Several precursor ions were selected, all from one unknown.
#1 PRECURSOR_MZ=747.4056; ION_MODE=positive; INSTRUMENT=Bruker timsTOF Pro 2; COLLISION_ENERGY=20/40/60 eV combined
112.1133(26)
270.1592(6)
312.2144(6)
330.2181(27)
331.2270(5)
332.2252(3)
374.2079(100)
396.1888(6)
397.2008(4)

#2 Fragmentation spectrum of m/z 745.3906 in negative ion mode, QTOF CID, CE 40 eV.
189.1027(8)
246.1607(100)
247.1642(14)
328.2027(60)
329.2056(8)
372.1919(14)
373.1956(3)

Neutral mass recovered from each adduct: 373.1992 from 747.4056 as [2M+H]+, 373.1989 from 745.3906 as [2M-H]-.
Formula	C20H27N3O4
Fragments	from the [2M-H]- precursor, 372.1919 C20H26N3O4-, 328.2027 C19H26N3O2-, 246.1607 C14H20N3O-, 189.1027 C11H13N2O-
Smiles	O=C(CN1CCCCCC1)Nc1cccc(NC(=O)C2(C(=O)O)CCC2)c1
